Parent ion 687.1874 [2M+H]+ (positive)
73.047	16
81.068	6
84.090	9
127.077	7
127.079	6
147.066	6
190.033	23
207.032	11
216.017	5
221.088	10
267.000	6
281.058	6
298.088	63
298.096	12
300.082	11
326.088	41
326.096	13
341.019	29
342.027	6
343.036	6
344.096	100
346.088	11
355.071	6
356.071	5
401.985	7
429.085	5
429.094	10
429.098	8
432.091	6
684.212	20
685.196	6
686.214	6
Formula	C15H18FNO5S
Smiles	C1CCCC1(CC(=O)Nc1cc(S(C)(=O)=O)ccc1F)C(=O)O
Name	1-{[(2-fluoro-5-methanesulfonylphenyl)carbamoyl]methyl}cyclopentane-1-carboxylic acid
Instrument	Bruker timsTOF Pro 2
Collision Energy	20/40/60 eV combined
Ccs	241.5
